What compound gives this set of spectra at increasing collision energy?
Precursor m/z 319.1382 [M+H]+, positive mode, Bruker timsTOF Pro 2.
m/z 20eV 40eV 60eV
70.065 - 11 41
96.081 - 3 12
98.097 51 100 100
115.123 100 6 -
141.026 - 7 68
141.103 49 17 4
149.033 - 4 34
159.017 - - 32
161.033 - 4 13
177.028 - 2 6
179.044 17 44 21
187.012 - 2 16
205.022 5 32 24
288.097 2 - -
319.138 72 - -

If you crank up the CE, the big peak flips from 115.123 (C6H15N2+) to 98.097 (C6H12N+).
Assigned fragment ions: 205.022 C7H4F3N2O2+; 187.012 C7H2F3N2O+; 179.044 C6H6F3N2O+; 161.033 C6H4F3N2+; 159.017 C6H2F3N2+; 149.033 C5H4F3N2+; 141.103 C7H13N2O+; 141.026 C6H3F2N2+. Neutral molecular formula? C13H17F3N4O2. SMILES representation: CN1CCCC(NC(=O)Nc2cc(C(F)(F)F)c[nH]c2=O)C1.
